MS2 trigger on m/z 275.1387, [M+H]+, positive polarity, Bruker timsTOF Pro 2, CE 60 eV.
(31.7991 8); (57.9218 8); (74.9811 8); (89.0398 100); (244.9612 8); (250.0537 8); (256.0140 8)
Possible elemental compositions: C15H18N2O3 (-1.2 ppm), C8H15FN8O2 (+4.5 ppm), C10H21F3N2OS (-4.5 ppm), C13H17F3N2O (+7.8 ppm), C14H23ClO3 (-7.8 ppm); 19 CHNOPSFCl formulas within 10 ppm
What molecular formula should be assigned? C15H18N2O3
Rings/DBs: 8
Groups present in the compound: amide; alcohol; benzene ring; indole
Identify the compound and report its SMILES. O=C(NCC1(O)CCOCC1)c1cc2ccccc2[nH]1
